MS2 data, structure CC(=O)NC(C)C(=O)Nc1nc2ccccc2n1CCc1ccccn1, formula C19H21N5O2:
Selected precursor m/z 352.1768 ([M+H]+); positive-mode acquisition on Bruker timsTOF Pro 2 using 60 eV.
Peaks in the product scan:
106.066,"1000" <C7H8N+>
134.072,"472" <C7H8N3+>
78.035,"149" <C5H4N+>
160.087,"38" <C9H10N3+>
92.050,"33" <C6H6N+>
